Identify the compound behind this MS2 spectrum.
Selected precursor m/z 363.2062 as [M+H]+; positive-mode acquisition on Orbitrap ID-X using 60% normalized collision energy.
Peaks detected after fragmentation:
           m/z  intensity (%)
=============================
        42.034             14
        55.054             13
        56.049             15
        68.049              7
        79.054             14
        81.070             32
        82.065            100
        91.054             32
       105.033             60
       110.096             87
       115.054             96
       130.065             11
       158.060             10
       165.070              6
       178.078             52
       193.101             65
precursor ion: C23H27N2O2+
diagnostic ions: 91.054 = benzyl/tropylium
formula: C23H26N2O2
rdbe: 12
class: 1-phenyltetrahydroisoquinolines
smiles: O=C(OC1CN2CCC1CC2)N1CCc2ccccc2C1c1ccccc1
name: Solifenacin
